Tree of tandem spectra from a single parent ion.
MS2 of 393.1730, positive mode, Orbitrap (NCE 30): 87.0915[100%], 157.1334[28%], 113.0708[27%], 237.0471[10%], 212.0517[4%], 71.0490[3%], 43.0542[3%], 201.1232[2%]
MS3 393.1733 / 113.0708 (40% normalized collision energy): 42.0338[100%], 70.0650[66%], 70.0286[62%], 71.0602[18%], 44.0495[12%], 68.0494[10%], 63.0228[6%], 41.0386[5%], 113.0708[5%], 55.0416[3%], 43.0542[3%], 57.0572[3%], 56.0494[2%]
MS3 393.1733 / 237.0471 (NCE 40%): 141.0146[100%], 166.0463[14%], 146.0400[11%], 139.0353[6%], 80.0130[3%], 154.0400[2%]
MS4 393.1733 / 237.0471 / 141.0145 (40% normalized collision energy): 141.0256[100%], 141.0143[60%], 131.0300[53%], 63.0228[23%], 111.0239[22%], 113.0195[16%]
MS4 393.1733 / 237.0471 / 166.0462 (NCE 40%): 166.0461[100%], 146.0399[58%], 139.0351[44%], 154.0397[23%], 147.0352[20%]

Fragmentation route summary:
C19H23F2N4O3+, minus C14H14F2N2O2 gives C5H9N2O+
C19H23F2N4O3+, minus C8H16N2O gives C11H7F2N2O2+, minus C2HNO2 gives C9H6F2N+
Q: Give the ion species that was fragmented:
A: [M+H]+
Q: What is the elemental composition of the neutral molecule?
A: C19H22F2N4O3
Q: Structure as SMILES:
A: CC(C)C(=O)N1CCN(C(=O)NCc2cc(-c3ccc(F)cc3F)on2)CC1
